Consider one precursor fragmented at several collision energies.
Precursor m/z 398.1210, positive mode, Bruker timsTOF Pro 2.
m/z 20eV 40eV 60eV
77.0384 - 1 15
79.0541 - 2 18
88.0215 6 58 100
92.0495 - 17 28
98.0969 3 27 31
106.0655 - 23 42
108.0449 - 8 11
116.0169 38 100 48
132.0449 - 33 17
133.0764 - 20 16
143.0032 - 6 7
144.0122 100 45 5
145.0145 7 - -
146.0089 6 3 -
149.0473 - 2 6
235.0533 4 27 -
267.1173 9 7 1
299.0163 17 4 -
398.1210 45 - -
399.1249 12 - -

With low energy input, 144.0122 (C5H6NO2S+) is the prominent product ion; with high energy input, 88.0215 (C3H6NS+) is.
{"adduct": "[M+H]+", "fragments": "299.0163 C11H11N2O4S2+; 235.0533 C11H11N2O2S+; 144.0122 C5H6NO2S+; 133.0764 C8H9N2+; 132.0449 C8H6NO+; 116.0169 C4H6NOS+; 106.0655 C7H8N+; 98.0969 C6H12N+", "formula": "C17H23N3O4S2", "smiles": "CC1CCN(S(=O)(=O)c2ccc(NC(=O)CN3CSCC3=O)cc2)CC1", "name": "N-{4-[(4-methylpiperidin-1-yl)sulfonyl]phenyl}-2-(4-oxo-1,3-thiazolidin-3-yl)acetamide"}
